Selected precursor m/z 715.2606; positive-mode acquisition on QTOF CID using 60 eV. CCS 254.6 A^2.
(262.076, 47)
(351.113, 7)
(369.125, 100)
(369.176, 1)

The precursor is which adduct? [2M+Na]+. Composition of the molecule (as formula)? C18H22N2O3S. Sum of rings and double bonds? 9.
